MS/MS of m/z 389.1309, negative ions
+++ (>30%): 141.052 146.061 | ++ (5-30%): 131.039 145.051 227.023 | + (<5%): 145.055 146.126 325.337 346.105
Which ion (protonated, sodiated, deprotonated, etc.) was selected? [M+HCOO]-. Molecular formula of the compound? C19H18F2N2O2. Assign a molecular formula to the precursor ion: C20H19F2N2O4-. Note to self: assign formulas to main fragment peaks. 146.061 C9H8NO-, 141.052 C8H7F2-. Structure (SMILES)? Cc1cccc2oc(CCNC(=O)Cc3cccc(C(F)F)c3)nc12. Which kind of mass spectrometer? Bruker timsTOF Pro 2. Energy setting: 40 eV. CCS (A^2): 194.0.
